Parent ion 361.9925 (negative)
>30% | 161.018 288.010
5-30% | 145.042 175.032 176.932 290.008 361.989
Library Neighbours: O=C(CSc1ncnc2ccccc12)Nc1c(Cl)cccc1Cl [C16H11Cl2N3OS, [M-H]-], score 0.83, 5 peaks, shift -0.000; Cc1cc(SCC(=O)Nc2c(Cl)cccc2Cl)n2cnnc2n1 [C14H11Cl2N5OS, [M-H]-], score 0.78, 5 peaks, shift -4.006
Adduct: [M-H]-
Formula: C16H11Cl2N3OS
Fragments: 161.018 C8H5N2S-
Name: N-(2,4-dichlorophenyl)-2-(quinazolin-4-ylsulfanyl)acetamide
Smiles: O=C(CSc1ncnc2ccccc12)Nc1ccc(Cl)cc1Cl
Instrument: Bruker timsTOF Pro 2
Collision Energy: 20 eV
Ccs: 183.5
